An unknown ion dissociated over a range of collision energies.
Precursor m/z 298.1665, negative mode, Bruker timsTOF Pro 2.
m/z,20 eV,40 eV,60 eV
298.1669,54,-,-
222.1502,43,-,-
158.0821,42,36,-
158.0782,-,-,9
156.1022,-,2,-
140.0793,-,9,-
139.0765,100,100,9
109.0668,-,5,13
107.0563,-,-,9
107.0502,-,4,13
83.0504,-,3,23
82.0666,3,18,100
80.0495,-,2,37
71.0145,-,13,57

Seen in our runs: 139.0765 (C8H11O2-) tops the low-energy scan, 82.0666 (C5H8N-) tops the high-energy scan.
Precursor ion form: [M-H]-. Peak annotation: 222.1502 C13H20NO2-; 158.0821 C7H12NO3-; 139.0765 C8H11O2-; 109.0668 C7H9O-; 107.0502 C7H7O-; 83.0504 C5H7O-; 82.0666 C5H8N-; 80.0495 C5H6N-. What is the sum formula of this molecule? C15H25NO5. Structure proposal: COCC1(C(=O)O)CCCN1C(=O)CCC1CCOCC1. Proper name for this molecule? 2-(methoxymethyl)-1-[3-(oxan-4-yl)propanoyl]pyrrolidine-2-carboxylic acid.
